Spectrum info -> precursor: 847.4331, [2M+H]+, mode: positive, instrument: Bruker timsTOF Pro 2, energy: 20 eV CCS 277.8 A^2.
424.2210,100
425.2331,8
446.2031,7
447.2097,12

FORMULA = C22H28F3N3O2
